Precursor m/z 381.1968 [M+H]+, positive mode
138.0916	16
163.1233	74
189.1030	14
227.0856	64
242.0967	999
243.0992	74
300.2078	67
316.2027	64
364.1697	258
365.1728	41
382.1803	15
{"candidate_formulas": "C11H28N10OS2 (+1.6 ppm), C12H27F3N4O6 (+3.3 ppm), C18H28N4O3S (+3.5 ppm), C23H28N2OS (-7.1 ppm); 62 CHNOPSFCl formulas within 10 ppm", "formula": "C18H28N4O3S", "precursor_ion": "C18H29N4O3S+", "smiles": "C1CN(c2ccc(S(N)(=O)=O)cc2)CCN1C(=O)NC1CCCC1(C)C", "instrument": "Bruker timsTOF Pro 2", "collision_energy": "20 eV", "ccs": "201.4"}
